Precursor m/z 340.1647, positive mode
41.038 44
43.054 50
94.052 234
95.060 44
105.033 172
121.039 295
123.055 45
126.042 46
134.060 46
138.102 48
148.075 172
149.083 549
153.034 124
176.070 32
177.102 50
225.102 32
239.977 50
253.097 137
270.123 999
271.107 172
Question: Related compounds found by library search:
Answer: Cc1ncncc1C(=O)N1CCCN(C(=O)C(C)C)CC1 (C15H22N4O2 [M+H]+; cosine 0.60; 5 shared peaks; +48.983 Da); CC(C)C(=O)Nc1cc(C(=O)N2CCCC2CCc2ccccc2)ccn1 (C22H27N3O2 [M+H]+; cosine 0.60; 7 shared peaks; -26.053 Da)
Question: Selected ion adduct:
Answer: [M+H]+
Question: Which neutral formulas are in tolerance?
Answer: C14H22ClN7O (0.0 ppm), C12H18FN9O2 (+2.0 ppm), C19H21N3O3 (-2.6 ppm), C13H26ClN3O5 (+3.9 ppm), C12H26N3O6P (+4.4 ppm); 23 CHNOPSFCl formulas within 5 ppm
Question: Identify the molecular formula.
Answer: C19H21N3O3
Question: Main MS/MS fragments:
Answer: 270.123 C15H16N3O2+, 149.083 C9H11NO+, 121.039 C6H5N2O+, 105.033 C7H5O+, 94.052 C5H6N2+
Question: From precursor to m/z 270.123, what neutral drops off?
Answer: C4H6O
Question: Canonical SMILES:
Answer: COc1ccc2c(c1)CCN2C(=O)c1ccnc(NC(=O)C(C)C)c1
Question: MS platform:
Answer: Orbitrap ID-X
Question: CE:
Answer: NCE 45
